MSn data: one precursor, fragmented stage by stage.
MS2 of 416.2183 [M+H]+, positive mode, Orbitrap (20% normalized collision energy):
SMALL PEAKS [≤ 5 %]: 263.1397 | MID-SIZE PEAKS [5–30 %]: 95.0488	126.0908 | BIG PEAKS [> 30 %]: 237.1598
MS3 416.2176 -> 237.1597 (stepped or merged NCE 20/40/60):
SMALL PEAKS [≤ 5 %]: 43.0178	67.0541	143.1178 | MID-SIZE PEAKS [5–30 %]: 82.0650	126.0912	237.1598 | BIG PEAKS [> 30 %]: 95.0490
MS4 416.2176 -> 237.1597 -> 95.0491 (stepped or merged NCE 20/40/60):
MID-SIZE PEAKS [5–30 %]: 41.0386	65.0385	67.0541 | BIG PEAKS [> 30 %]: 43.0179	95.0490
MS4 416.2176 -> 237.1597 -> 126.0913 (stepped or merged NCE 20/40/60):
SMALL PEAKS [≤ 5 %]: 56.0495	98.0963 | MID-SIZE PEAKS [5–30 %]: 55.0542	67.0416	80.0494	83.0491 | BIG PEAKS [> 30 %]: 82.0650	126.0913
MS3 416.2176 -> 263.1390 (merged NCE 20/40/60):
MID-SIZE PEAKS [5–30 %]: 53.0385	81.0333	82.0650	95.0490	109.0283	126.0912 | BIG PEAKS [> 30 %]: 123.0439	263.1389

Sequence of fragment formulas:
C22H30N3O5+ -(C9H9NO3)-> C13H21N2O2+ -(C7H14N2O)-> C6H7O+
C22H30N3O5+ -(C9H9NO3)-> C13H21N2O2+ -(C6H9NO)-> C7H12NO+
C22H30N3O5+ -(C8H11NO2)-> C14H19N2O3+
FORMULA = C22H29N3O5
SMILES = COC(=O)c1c(C)[nH]c(C(=O)N2CCC(CC(=O)NCc3ccc(C)o3)CC2)c1C
